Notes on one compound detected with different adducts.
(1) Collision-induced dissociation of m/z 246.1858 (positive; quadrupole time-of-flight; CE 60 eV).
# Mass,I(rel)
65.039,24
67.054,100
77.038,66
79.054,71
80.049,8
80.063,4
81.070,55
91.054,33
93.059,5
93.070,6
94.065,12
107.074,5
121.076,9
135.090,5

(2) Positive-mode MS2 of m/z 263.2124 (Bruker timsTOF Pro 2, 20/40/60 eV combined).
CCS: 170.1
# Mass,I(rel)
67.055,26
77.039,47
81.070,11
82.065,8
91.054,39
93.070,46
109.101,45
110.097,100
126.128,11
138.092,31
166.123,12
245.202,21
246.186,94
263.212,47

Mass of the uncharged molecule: 262.2051 from 246.1858 as [M+H-NH3]+, 262.2051 from 263.2124 as [M+H]+.
Q: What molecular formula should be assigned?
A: C16H26N2O
Q: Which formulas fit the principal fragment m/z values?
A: from the [M+H]+ precursor, 246.186 C16H24NO+; 110.097 C7H12N+; 109.101 C8H13+; 93.070 C7H9+; 77.039 C6H5+
Q: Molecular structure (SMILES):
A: NC1(C(=O)NC2CC3CCCCC32)CC2(CCC2)C1
Q: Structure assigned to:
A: rac-2-amino-N-[(1R,6R,7S)-bicyclo[4.2.0]octan-7-yl]spiro[3.3]heptane-2-carboxamide
